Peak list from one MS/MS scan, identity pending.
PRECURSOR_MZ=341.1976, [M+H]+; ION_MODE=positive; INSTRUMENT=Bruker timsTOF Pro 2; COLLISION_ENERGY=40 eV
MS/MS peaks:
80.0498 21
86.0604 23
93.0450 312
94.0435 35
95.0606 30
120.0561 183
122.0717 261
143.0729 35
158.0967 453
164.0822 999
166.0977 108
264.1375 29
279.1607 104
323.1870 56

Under [M+H]+, neutral M equals 341.1976 - 1.0073 = 340.1903 Da.
38 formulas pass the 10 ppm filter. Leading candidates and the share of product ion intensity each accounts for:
C19H24N4O2 +1.2 ppm, 99%
C16H25FN4O3 -2.2 ppm, 99%
C17H29N2O3P -3.7 ppm, 100%
C12H21FN10O +5.7 ppm, 99%
Candidates C19H24N4O2 and C17H29N2O3P explain the spectrum equally; C19H24N4O2 is correct (+1.2 ppm, RDBE 10).
How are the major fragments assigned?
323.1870 C19H23N4O+, loss of water (H2O)
279.1607 C17H19N4+, loss of C2H6O2
166.0977 C8H12N3O+, loss of C11H13NO
164.0822 C8H10N3O+, loss of C11H15NO
158.0967 C11H12N+, loss of C8H13N3O2
143.0729 C10H9N+, loss of C9H16N3O2
122.0717 C6H8N3+, loss of C13H17NO2
120.0561 C6H6N3+, loss of C13H19NO2
Bond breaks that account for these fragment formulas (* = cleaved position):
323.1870 *CCN(CC*)c1nccc(C(=O)Nc2cc(CC)ccc2CC)n1
166.0977 *c1ccnc(N2CCOCC2)n1
164.0822 *c1ccnc(N2CCOCC2)n1
ID: CCc1ccc(CC)c(NC(=O)c2ccnc(N3CCOCC3)n2)c1  FORMULA: C19H24N4O2
